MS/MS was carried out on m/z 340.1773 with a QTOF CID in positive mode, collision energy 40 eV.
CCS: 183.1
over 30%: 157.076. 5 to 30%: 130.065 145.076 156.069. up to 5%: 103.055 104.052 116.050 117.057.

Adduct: [M+H]+
Formula: C18H21N5O2
Smiles: Cn1cc(OC2COCC2NCc2nccn2-c2ccccc2)cn1
